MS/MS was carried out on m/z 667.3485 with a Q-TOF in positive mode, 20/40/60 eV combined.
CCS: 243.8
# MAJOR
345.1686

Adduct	[2M+Na]+
Formula	C19H22N4O
Precursor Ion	C38H44N8NaO2+
Fragments	345.1686 C19H22N4NaO+
